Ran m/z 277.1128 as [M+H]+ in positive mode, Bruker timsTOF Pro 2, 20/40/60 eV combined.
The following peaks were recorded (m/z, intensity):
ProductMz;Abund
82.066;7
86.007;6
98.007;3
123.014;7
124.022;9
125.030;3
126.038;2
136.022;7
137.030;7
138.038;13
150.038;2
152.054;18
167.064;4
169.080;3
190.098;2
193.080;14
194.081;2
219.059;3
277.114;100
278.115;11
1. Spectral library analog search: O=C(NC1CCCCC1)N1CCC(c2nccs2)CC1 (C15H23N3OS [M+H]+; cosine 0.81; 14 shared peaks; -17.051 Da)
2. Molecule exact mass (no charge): 276.1045
3. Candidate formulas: C10H17FN4O2S (-0.4 ppm), C9H19ClF2N2O3 (+1.1 ppm), C13H16N4OS (+3.8 ppm), C12H18ClFN2O2 (+5.2 ppm); 26 CHNOPSFCl formulas within 10 ppm
4. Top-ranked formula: C13H16N4OS
5. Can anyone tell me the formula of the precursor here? C13H17N4OS+
6. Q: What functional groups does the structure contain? piperidine, thiazole, pyrimidine
7. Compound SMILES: Cc1nc(O)cc(N2CCC(c3nccs3)CC2)n1
